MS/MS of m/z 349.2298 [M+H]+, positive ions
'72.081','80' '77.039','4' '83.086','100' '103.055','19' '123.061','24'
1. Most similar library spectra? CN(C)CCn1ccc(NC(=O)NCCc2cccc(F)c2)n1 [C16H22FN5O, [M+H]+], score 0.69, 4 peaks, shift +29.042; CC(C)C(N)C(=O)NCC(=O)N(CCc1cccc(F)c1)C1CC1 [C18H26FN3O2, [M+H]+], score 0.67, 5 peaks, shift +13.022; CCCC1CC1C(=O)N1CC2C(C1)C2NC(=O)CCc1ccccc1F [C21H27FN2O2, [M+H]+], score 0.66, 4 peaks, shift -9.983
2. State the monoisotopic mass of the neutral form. 348.2213
3. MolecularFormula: C20H29FN2O2
4. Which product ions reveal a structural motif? 77.039 = phenyl; 72.081 = valine immonium
5. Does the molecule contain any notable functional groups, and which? amide; benzene ring; aryl fluoride
6. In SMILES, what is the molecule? N(C(=O)C1CCCCC1)C(C(=O)NCCc1cccc(F)c1)C(C)C
7. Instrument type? Bruker timsTOF Pro 2
8. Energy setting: 60 eV
9. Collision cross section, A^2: 186.0
